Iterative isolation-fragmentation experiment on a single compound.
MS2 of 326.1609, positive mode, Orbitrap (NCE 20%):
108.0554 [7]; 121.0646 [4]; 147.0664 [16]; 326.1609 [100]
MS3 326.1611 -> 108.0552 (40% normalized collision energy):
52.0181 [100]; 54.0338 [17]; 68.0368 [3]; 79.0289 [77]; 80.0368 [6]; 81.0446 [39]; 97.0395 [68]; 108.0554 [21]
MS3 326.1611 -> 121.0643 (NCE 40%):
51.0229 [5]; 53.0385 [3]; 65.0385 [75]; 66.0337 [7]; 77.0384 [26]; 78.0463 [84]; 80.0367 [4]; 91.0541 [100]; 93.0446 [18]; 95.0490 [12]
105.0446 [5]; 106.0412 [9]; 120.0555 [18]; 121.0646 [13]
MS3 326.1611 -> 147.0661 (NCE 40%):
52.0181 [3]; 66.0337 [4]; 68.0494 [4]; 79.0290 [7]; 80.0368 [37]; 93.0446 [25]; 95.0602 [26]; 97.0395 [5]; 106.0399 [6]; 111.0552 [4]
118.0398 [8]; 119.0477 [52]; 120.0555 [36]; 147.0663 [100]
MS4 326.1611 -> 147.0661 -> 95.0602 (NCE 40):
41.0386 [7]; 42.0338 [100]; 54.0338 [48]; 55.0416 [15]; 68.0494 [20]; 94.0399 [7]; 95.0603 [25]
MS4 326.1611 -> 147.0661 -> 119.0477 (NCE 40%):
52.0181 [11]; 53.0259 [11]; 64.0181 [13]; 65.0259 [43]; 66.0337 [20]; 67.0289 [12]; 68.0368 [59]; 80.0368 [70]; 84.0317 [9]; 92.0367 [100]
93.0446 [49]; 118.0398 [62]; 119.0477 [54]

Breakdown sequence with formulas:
C17H20N5O2+ -(C9H11N5O)-> C8H9O+
C17H20N5O2+ -(C10H13NO2)-> C7H7N4+ -(C2N2)-> C5H7N2+
C17H20N5O2+ -(C10H13NO2)-> C7H7N4+ -(CH2N)-> C6H5N3+
adduct	[M+H]+
formula	C17H19N5O2
name	3-({IMIDAZO[1,2-A]PYRAZIN-3-YL}AMINO)-N-[(3-METHOXYPHENYL)METHYL]PROPANAMIDE
smiles	COc1cccc(CNC(=O)CCNc2cnc3cnccn23)c1
